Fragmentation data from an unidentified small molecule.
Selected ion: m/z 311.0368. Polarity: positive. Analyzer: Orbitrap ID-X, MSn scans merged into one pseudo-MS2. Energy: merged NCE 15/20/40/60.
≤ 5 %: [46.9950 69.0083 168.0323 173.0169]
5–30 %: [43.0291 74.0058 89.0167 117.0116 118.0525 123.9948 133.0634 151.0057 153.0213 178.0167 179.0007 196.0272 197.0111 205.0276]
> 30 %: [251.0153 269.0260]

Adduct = [M+H]+
Formula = C12H11ClN4O2S
Rdbe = 9
Smiles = CSc1nc(=O)c(-c2cc(Cl)ccc2NC(C)=O)n[nH]1
